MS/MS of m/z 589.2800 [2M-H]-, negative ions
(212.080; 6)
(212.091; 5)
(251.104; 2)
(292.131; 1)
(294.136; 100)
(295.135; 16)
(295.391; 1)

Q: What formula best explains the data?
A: C16H17N5O
Q: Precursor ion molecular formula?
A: C32H33N10O2-
Q: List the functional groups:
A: amide; benzene ring; imidazole; pyrazole
Q: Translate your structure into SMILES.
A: Cc1nc(-c2cccc(NC(=O)c3cnn(C)c3)c2)[nH]c1C
Q: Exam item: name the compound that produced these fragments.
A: N-[3-(4,5-dimethyl-1H-imidazol-2-yl)phenyl]-1-methyl-1H-pyrazole-4-carboxamide
Q: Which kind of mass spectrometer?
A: Bruker timsTOF Pro 2
Q: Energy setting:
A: 40 eV
Q: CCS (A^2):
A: 236.9
